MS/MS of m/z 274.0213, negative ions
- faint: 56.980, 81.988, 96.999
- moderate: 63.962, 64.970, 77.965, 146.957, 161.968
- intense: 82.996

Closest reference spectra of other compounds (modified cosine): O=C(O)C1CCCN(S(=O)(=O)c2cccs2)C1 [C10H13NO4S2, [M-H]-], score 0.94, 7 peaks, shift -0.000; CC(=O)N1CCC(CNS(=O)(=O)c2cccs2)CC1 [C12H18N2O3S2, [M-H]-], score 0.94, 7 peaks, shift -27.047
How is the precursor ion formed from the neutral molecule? [M-H]-
Formulas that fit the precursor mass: C10H13NO4S2 (-0.1 ppm), C9H11FN3O2PS (-2.9 ppm), C11H9N5S2 (-4.9 ppm); 20 CHNOPSFCl formulas within 5 ppm
Which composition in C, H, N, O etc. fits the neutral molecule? C10H13NO4S2
Fragment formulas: 161.968 C4H4NO2S2-, 146.957 C4H3O2S2-, 82.996 C4H3S-, 81.988 C4H2S-, 77.965 NO2S-, 64.970 HO2S-, 63.962 O2S-
Which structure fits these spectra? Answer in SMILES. O=C(O)C1CCN(S(=O)(=O)c2cccs2)CC1
Instrument: Orbitrap ID-X
Which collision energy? NCE 60
